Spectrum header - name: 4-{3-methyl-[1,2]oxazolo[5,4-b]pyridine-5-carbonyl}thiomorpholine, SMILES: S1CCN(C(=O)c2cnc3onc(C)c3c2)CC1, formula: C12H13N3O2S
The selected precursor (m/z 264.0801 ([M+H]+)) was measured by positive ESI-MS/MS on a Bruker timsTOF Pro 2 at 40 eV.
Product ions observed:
peak 161.0352 I=100 (C8H5N2O2+), peak 133.0403 I=91 (C7H5N2O+), peak 163.0514 I=54 (C8H7N2O2+), peak 136.0400 I=47, peak 105.0451 I=39 (C6H5N2+), peak 106.0285 I=37, peak 82.0287 I=35 (C4H4NO+), peak 157.0418 I=23, peak 78.0335 I=18 (C5H4N+), peak 135.0547 I=14 (C7H7N2O+), peak 108.0448 I=13, peak 120.0087 I=13, peak 134.0244 I=10, peak 94.0285 I=9, peak 204.0776 I=9 (C10H10N3O2+), peak 80.0502 I=8 (C5H6N+), peak 80.0145 I=7, peak 116.0510 I=6, peak 105.0508 I=6, peak 134.0477 I=5 (C7H6N2O+)
